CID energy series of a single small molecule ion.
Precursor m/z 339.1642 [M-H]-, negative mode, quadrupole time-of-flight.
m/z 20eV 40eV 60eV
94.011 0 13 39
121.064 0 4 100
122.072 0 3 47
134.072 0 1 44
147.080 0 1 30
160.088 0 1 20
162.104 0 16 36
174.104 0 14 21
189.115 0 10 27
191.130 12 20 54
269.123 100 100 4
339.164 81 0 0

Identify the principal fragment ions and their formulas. 269.123 C12H15F2N4O-; 191.130 C10H15N4-; 174.104 C10H12N3-; 162.104 C9H12N3-; 160.088 C9H10N3-; 134.072 C7H8N3-; 122.072 C6H8N3-; 94.011 C2H2F2NO-
Proposed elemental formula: C16H22F2N4O2
Annotation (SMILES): O=C(N1CCCC(c2n[nH]c(C3CC3)n2)C1)C(F)(F)C1(O)CCC1
